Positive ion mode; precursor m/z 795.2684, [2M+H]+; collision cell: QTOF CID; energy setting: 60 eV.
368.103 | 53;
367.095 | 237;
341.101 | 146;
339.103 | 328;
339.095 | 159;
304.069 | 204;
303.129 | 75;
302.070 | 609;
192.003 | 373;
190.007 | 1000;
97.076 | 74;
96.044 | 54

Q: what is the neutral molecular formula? C20H20ClN5O2. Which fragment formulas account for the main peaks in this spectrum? 302.070 C15H13ClN3O2+, 97.076 C5H9N2+, 96.044 C5H6NO+. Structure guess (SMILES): Cc1c(C2C(NC(=O)c3c(Cl)ccc4ccncc34)CC(=O)N2C)cnn1C.
